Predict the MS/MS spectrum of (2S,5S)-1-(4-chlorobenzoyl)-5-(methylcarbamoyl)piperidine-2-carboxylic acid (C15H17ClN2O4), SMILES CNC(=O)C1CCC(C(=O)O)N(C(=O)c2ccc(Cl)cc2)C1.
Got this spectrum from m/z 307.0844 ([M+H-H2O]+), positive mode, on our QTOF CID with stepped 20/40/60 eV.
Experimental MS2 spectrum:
intense [above 30% of base peak]: 111.000 [C6H4Cl+], 121.065, 129.103 [C6H13N2O+], 138.995 [C7H4ClO+]
moderate [5-30%]: 91.055, 149.096, 279.090 [C14H16ClN2O2+]
CCS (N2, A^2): 170.2
